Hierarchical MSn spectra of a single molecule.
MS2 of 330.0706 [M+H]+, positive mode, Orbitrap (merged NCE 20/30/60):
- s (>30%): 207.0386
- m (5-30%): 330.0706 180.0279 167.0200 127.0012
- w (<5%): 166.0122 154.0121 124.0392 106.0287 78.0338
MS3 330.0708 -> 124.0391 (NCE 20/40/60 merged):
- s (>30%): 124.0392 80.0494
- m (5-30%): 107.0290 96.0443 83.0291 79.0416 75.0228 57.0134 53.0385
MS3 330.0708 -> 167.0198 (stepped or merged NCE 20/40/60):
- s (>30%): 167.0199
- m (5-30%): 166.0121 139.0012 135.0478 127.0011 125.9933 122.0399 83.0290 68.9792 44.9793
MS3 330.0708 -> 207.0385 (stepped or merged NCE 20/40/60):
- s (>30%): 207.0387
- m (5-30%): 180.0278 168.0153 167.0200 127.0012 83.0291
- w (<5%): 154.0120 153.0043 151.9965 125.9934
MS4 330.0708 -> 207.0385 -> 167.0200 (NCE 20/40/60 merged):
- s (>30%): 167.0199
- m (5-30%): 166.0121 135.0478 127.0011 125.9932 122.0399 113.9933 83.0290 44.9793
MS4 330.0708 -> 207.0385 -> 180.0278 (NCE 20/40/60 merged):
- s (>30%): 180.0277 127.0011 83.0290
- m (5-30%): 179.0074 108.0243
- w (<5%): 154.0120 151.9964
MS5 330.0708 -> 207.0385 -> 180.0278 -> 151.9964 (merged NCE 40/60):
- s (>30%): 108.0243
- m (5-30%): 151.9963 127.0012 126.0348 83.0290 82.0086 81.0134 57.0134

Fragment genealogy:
C16H13FN3O2S+ -(C10H7FN2S)-> C6H6NO2+
C16H13FN3O2S+ -(C6H5NO2)-> C10H8FN2S+ -(C2H2N)-> C8H6FNS+
C16H13FN3O2S+ -(C6H5NO2)-> C10H8FN2S+ -(CHN)-> C9H7FNS+ -(C2H4)-> C7H3FNS+
1. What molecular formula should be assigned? C16H12FN3O2S
2. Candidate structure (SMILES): c1ccncc1C(=O)OC1CN(c2nc3ccc(F)cc3s2)C1
